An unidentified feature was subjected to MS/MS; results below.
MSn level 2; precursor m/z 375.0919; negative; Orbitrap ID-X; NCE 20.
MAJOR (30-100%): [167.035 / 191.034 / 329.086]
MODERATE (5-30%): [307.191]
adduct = [M+HCOO]-
neutral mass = 330.0951
neutral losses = CH2O2 (formic acid from the adduct) to 329.086
formula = C14H18O9
smiles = C1(O)C(Oc2cc(O)c(C(C)=O)c(O)c2)OC(CO)C(O)C1O
name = Phloracetophenone 4'-O-glucoside
